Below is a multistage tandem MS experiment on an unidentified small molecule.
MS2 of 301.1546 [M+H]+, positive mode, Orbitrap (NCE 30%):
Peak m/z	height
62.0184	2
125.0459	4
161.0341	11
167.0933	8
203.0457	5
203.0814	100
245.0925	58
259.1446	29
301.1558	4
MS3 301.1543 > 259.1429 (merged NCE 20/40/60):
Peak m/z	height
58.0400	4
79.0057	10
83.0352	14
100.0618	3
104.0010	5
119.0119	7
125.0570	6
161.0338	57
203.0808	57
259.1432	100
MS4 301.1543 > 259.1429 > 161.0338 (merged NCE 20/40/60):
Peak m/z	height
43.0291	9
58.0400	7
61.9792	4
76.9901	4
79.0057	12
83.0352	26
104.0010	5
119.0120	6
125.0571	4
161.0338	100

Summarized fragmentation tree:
C12H22ClN6O+ -(C2H2O)-> C10H20ClN6+
Formula: C12H21ClN6O
Smiles: N(CCCC)(NC(C)=O)c1nc(Cl)nc(NC(C)C)n1
